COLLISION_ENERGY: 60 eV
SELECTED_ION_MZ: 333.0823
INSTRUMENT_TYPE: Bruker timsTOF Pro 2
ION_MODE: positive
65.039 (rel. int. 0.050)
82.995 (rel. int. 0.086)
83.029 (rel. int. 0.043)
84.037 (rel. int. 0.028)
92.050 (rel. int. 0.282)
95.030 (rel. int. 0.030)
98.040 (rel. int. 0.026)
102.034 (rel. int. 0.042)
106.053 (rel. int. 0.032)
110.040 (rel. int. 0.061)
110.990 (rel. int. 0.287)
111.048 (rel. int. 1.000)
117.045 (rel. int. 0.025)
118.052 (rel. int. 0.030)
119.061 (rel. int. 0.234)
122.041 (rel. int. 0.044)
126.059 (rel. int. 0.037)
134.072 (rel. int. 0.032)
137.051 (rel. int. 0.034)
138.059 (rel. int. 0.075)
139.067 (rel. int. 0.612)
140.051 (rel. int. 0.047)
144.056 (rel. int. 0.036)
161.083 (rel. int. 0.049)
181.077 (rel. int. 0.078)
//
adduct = [M+H]+
neutral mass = 332.0743
formula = C15H13FN4O2S
smiles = CC(=O)Nc1ccc(F)c(NCc2noc(-c3ccsc3)n2)c1
name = N-[4-fluoro-3-({[5-(thiophen-3-yl)-1,2,4-oxadiazol-3-yl]methyl}amino)phenyl]acetamide
